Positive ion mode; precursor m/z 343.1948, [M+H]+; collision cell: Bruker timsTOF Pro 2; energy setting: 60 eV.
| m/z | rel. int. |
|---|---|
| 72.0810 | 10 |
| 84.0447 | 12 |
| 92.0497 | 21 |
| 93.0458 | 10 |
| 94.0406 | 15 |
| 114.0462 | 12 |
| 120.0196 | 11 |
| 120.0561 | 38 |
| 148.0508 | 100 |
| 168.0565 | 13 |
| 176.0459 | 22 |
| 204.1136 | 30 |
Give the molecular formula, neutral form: C16H24F2N4O2. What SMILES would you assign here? CC(C)Cn1cc(NC(=O)C2CC(=O)N(C(C)C)C2)c(C(F)F)n1.
